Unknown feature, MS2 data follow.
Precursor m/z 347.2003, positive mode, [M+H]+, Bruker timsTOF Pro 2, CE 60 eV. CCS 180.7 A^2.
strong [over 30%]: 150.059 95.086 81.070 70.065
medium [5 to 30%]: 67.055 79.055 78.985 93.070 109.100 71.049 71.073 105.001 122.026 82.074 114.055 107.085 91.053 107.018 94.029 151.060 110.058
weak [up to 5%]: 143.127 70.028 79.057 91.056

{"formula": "C16H30N2O4S", "groups": "urea", "smiles": "CCC(CC)C1CC(NC(=O)N2CCS(=O)(=O)CC2C)CCO1"}
